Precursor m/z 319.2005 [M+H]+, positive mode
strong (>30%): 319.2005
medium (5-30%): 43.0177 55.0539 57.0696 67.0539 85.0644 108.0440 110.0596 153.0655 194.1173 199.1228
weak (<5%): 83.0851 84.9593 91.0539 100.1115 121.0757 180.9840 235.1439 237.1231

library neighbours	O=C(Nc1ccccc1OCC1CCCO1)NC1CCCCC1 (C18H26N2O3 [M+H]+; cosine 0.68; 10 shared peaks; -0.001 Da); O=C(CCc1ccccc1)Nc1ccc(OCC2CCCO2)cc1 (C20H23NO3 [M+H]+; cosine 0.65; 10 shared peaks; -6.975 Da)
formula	C18H26N2O3
rdbe	7
smiles	O=C(Nc1ccc(OCC2CCCO2)cc1)NC1CCCCC1
instrument	Orbitrap ID-X
collision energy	stepped or merged NCE 20/45/60
